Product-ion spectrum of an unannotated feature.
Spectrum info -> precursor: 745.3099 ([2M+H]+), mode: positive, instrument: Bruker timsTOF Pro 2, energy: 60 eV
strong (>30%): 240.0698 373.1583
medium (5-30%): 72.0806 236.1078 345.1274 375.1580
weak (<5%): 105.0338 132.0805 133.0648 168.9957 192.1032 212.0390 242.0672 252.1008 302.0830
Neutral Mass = 372.1508
Precursor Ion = C40H49N4O6S2+
Fragments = 373.1583 C20H25N2O3S+; 240.0698 C11H14NO3S+; 236.1078 C16H14NO+
Diagnostic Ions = 105.0338 = benzoyl
Formula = C20H24N2O3S
Rdbe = 10
Groups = amide, sulfonamide, benzene ring
Smiles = c1ccc(C(=O)N2CCc3ccccc3C2)cc1S(=O)(=O)N(CC)CC
Name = N,N-diethyl-3-(1,2,3,4-tetrahydroisoquinoline-2-carbonyl)benzene-1-sulfonamide
